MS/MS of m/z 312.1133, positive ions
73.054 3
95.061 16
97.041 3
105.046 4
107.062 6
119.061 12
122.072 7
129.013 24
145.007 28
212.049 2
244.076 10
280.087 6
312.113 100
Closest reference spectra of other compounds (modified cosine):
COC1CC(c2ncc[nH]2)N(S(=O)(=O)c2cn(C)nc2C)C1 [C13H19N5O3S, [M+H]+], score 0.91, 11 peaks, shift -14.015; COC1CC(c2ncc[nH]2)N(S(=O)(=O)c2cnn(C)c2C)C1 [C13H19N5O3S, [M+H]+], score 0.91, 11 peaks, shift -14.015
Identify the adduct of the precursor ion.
[M+H]+
So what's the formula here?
C12H17N5O3S
Peak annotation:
280.087 C11H14N5O2S+, 244.076 C9H14N3O3S+, 145.007 C4H5N2O2S+, 129.013 C4H5N2OS+, 122.072 C6H8N3+, 119.061 C7H7N2+, 107.062 C6H7N2+, 95.061 C5H7N2+
Annotated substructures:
methoxy, sulfonamide, pyrrolidine, imidazole, pyrazole
Give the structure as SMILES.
COC1CC(c2ncc[nH]2)N(S(=O)(=O)c2cnn(C)c2)C1
Instrument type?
Bruker timsTOF Pro 2
CE:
stepped 20/40/60 eV
CCS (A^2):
165.8
